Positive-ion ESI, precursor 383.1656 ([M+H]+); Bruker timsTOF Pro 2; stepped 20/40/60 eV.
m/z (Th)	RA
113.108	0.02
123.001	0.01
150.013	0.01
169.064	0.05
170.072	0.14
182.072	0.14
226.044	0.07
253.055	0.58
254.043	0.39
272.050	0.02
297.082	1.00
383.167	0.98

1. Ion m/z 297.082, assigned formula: C15H13N4OS+
2. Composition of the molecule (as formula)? C19H22N6OS
3. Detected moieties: amide, secondary amine, tertiary amine, benzene ring, piperazine, pyrazole, thiazole
4. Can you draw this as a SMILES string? O=C(NCCN1CCNCC1)c1csc(-c2cnn(-c3ccccc3)c2)n1
